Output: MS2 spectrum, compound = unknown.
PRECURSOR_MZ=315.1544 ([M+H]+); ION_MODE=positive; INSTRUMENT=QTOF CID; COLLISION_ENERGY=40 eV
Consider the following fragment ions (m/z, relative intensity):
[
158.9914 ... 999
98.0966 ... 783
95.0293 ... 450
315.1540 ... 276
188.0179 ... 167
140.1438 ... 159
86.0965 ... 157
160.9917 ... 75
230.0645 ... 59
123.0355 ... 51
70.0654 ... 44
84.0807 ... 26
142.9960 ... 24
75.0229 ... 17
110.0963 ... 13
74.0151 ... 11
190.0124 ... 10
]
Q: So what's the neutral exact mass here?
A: 314.1464
Q: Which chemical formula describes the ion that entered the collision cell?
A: C15H24FN2O2S+
Q: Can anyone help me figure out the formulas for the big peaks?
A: 188.0179 C7H7FNO2S+; 158.9914 C6H4FO2S+; 140.1438 C9H18N+; 98.0966 C6H12N+; 95.0293 C6H4F+
Q: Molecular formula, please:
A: C15H23FN2O2S
Q: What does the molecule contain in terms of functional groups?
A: tertiary amine, sulfonamide, benzene ring, piperidine, aryl fluoride
Q: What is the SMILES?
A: C(NS(=O)(=O)c1ccc(F)cc1)C(C)CN1CCCCC1
